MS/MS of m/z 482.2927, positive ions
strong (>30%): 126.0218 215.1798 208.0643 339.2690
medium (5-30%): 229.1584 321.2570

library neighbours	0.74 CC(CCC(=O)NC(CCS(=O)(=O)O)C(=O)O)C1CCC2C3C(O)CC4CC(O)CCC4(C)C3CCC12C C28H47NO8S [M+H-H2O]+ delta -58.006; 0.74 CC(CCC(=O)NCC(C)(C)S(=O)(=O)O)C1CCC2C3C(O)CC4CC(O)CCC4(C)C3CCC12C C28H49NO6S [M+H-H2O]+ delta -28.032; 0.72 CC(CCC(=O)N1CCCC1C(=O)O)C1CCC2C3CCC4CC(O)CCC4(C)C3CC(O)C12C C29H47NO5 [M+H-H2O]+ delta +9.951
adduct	[M+H-H2O]+
candidate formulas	C26H46Cl2F3N (+0.1 ppm), C26H45NO6S (-1.5 ppm), C25H43FN3O4P (-3.1 ppm); 53 CHNOPSFCl formulas within 5 ppm
formula	C26H45NO6S
np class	Terpenoids > Steroids
smiles	CC(CCC(=O)NCCS(=O)(=O)O)C1CCC2C3CCC4CC(O)CCC4(C)C3CC(O)C12C
name	Taurodeoxycholic acid
instrument	Orbitrap ID-X
collision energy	NCE 30%
